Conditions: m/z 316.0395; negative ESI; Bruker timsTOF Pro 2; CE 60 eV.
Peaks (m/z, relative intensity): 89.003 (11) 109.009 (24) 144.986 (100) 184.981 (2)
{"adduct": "[M-H]-", "neutral_mass": "317.0466", "precursor_ion": "C13H12ClFNO5-", "fragments": "144.986 C6H3ClFO-, 109.009 C6H2FO-, 89.003 C6HO-", "formula": "C13H13ClFNO5", "rdbe": "7", "groups": "carboxylic acid; amide; benzene ring; morpholine; aryl fluoride; aryl chloride", "smiles": "N1(C(=O)COc2ccc(F)cc2Cl)CCOCC1C(=O)O"}
